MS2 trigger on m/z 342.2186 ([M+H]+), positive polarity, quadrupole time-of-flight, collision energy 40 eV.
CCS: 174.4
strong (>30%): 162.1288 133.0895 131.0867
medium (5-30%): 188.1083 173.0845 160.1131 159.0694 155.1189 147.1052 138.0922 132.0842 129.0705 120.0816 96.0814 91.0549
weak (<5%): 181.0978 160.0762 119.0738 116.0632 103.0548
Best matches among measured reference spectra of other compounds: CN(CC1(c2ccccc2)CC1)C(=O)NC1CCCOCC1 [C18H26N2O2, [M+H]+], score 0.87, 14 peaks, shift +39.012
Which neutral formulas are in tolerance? C10H28FN9OS (-2.4 ppm), C20H27N3O2 (+2.9 ppm), C12H31N5O4S (+4.8 ppm), C25H27N (-8.9 ppm); 28 CHNOPSFCl formulas within 10 ppm
Composition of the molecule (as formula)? C20H27N3O2
Major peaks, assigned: 162.1288 C11H16N+; 133.0895 C9H11N+; 131.0867 C10H11+
Can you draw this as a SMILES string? Cc1noc(C)c1C(C)CNC(=O)N(C)CC1(c2ccccc2)CC1
